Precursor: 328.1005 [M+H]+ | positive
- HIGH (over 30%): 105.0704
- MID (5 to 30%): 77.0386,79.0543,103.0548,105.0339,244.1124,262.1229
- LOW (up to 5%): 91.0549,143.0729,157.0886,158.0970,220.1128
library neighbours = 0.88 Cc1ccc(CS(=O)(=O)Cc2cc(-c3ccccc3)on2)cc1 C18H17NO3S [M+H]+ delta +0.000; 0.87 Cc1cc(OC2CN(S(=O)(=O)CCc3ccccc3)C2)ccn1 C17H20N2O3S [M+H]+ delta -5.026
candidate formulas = C8H13ClF3N9 (-0.7 ppm), C18H17NO3S (+0.9 ppm), C11H23ClN3O2PS (-1.5 ppm); 61 CHNOPSFCl formulas within 10 ppm
formula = C18H17NO3S
diagnostic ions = 91.0549 = benzyl/tropylium, 77.0386 = phenyl
groups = sulfone; benzene ring
smiles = Cc1cccc(CS(=O)(=O)Cc2cc(-c3ccccc3)on2)c1
instrument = Bruker timsTOF Pro 2
collision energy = 40 eV
ccs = 171.8
